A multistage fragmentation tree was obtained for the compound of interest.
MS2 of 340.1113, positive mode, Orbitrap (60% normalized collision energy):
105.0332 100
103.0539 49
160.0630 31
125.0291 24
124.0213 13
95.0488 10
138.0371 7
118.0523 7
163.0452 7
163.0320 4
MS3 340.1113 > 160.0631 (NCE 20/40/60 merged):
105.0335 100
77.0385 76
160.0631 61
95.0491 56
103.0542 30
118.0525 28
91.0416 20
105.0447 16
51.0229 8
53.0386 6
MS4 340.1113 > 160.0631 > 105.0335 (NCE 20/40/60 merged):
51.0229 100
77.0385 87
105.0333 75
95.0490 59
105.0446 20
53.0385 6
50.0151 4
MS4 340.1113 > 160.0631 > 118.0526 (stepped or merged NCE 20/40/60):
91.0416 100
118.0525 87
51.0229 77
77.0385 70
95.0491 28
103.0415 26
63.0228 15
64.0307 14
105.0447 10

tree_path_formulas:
C18H18N3O2S+ -(C9H10NOS)-> C9H8N2O+ -(C2H3N2)-> C7H5O+
C18H18N3O2S+ -(C9H10NOS)-> C9H8N2O+ -(C2H2O)-> C7H6N2+
1. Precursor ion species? [M+H]+
2. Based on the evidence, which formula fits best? C18H17N3O2S
3. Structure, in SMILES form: CCC(=O)Nc1ccc(SCc2nnc(-c3ccccc3)o2)cc1
4. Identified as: N-(4-{[(5-PHENYL-1,3,4-OXADIAZOL-2-YL)METHYL]SULFANYL}PHENYL)PROPANAMIDE
